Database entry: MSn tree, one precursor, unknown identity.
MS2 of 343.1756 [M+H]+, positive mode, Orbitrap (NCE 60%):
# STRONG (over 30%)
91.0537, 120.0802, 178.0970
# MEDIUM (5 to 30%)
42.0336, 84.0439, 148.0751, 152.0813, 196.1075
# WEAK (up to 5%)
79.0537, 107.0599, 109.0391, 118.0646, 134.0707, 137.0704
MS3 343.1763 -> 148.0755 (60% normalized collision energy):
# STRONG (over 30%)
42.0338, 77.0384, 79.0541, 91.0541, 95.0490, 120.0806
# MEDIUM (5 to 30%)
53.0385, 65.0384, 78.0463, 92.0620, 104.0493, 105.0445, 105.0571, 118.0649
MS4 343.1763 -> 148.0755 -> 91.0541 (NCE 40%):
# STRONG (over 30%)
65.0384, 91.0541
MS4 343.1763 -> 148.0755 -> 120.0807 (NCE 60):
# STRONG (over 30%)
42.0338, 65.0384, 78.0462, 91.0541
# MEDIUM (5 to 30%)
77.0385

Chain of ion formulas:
C18H23N4O3+ -(C9H13N3O2)-> C9H10NO+ -(C2H3NO)-> C7H7+
C18H23N4O3+ -(C9H13N3O2)-> C9H10NO+ -(CO)-> C8H10N+
Provide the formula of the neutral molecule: C18H22N4O3
Class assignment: Benzenoids > Benzene and substituted derivatives > Anilides
Please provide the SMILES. Cc1cc(=O)n(CC(=O)N(C)c2ccccc2)c(N2CCOCC2)n1
Proposed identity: N-METHYL-2-[4-METHYL-2-(MORPHOLIN-4-YL)-6-OXO-1,6-DIHYDROPYRIMIDIN-1-YL]-N-PHENYLACETAMIDE
